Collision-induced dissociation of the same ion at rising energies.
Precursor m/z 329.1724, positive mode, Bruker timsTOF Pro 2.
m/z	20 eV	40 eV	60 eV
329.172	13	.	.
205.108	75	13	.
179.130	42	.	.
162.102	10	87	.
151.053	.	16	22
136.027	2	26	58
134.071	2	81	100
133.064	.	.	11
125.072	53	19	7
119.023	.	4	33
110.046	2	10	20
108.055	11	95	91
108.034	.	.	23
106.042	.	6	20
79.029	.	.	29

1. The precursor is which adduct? [M+H]+
2. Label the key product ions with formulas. 162.102 C9H12N3+, 134.071 C7H8N3+, 125.072 C6H9N2O+, 108.055 C5H6N3+, 108.034 C5H4N2O+, 106.042 C5H4N3+, 79.029 C4H3N2+
3. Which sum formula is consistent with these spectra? C16H20N6O2
4. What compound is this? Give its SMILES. COc1ccc(NC(=O)NC2CCN(c3ncccn3)CC2)cn1
